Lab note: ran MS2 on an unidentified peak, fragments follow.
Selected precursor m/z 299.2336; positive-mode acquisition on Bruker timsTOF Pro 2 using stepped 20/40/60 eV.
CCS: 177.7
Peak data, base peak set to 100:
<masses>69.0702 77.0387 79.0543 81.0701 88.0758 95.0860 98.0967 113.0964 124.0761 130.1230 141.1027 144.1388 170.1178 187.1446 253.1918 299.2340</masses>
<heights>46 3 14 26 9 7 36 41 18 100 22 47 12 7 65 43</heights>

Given [M+H]+, one obtains M = 299.2336 - 1.0073 = 298.2263 Da.
Exam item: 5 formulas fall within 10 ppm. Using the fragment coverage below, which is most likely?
C16H30N2O3 +2.3 ppm, 99%
C9H27FN8O2 +7.5 ppm, 49%
C11H28F2N6O -9.9 ppm, 34%
The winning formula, C16H30N2O3, shows a +2.3 ppm deviation and RDBE 3.
How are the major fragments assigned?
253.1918 C14H25N2O2+, loss of ethanol (C2H6O)
144.1388 C8H18NO+, loss of C8H13NO2
130.1230 C7H16NO+, loss of C9H15NO2
113.0964 C7H13O+, loss of C9H18N2O2
98.0967 C6H12N+, loss of C10H19NO3
81.0701 C6H9+, loss of C10H22N2O3
69.0702 C5H9+, loss of C11H22N2O3
Substructures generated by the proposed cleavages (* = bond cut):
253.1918 *C1CC(CCNC(=O)NC2CC(C)OC(C)C2)C1
144.1388 *NCCC1CC(OCC)C1
130.1230 *NC1CC(C)OC(C)C1
98.0967 *NCCC1CC(*)C1
Pretty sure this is CCOC1CC(CCNC(=O)NC2CC(C)OC(C)C2)C1 - formula checks out as C16H30N2O3.
